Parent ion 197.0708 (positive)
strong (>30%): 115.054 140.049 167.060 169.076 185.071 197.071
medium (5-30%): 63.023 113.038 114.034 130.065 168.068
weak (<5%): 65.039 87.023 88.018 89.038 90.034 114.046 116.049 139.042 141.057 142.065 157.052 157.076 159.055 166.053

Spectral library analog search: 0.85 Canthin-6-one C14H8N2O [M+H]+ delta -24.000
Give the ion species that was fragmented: [M+H]+
Which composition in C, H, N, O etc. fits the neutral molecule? C12H8N2O
Which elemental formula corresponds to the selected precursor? C12H9N2O+
Annotated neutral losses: CO (carbon monoxide) to 169.076; CH2O (formaldehyde) to 167.060
What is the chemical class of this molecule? Harmala alkaloids
Biosynthetic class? Alkaloids; Tryptophan alkaloids; Carboline alkaloids
Proper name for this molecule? 9H-pyrido[3,4-b]indole-1-carbaldehyde
Q: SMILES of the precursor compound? O=Cc1nccc2c1[nH]c1ccccc12
Detected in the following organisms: Picrasma quassioides
Which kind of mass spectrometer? Orbitrap ID-X, MSn scans merged into one pseudo-MS2
Collision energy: NCE 20/40/45/60 merged
